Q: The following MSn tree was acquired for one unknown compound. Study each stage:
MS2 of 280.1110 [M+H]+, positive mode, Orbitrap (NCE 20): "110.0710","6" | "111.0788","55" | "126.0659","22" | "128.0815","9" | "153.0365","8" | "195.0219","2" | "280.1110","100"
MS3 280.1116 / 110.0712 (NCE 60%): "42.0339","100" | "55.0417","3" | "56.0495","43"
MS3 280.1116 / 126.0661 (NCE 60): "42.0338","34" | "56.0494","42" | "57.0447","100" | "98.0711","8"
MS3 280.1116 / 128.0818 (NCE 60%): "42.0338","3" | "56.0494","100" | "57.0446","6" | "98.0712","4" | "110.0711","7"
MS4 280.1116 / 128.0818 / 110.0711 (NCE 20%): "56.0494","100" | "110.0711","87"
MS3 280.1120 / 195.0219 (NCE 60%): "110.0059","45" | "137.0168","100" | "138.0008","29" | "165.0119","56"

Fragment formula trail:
C13H18N3O2S+, minus C8H10O2S gives C5H8N3+
Question: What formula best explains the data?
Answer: C13H17N3O2S
Question: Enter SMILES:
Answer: Cc1ccc(S(=O)(=O)Cc2nnc(C)n2C)cc1C
Question: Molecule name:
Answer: 3-[(3,4-dimethylbenzenesulfonyl)methyl]-4,5-dimethyl-4H-1,2,4-triazole
